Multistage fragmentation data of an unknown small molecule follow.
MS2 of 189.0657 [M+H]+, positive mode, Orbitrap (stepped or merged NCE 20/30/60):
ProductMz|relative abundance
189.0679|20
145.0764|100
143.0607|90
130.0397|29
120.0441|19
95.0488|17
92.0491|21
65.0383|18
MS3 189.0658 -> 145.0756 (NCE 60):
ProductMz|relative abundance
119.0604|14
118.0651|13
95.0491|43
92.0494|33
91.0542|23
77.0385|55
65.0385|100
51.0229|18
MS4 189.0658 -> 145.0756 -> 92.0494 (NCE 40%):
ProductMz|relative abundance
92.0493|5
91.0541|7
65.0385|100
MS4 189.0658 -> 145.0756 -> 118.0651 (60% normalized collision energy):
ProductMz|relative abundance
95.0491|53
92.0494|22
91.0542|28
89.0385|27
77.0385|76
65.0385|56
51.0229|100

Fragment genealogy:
C10H9N2O2+ -(CO2)-> C9H9N2+ -(C3H3N)-> C6H6N+
C10H9N2O2+ -(CO2)-> C9H9N2+ -(CHN)-> C8H8N+
formula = C10H8N2O2
smiles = c12ccccc1nc(C)c(C(=O)O)n2
name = 3-methylquinoxaline-2-carboxylic acid
